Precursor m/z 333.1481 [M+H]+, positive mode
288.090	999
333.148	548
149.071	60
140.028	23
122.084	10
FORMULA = C17H21ClN4O
FRAGMENTS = 288.090 C15H15ClN3O+, 149.071 C8H9N2O+
RDBE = 9
GROUPS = amide; tertiary amine; benzene ring; imidazole; aryl chloride
SMILES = CN(C)Cc1ccc(NC(=O)C2CCc3nccn3C2)cc1Cl
NAME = N-{3-chloro-4-[(dimethylamino)methyl]phenyl}-5H,6H,7H,8H-imidazo[1,2-a]pyridine-6-carboxamide
INSTRUMENT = Bruker timsTOF Pro 2
COLLISION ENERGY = 20 eV
CCS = 188.6
